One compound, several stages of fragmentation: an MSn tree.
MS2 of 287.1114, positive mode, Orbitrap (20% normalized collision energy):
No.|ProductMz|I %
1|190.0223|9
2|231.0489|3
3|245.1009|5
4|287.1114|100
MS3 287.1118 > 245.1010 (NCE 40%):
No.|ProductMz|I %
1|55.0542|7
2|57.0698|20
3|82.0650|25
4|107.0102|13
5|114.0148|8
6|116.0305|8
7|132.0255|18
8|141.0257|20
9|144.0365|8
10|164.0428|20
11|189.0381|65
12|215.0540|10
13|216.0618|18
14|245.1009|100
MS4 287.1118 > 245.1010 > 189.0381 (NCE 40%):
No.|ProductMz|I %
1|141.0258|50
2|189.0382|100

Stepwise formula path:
C12H14F3N4O+ -(C2H2O)-> C10H12F3N4+ -(C4H8)-> C6H4F3N4+
Q: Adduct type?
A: [M+H]+
Q: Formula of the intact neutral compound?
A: C12H13F3N4O
Q: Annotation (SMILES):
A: CCC(C)C1=NN(c2ccc(C(F)(F)F)nn2)C(=O)C1
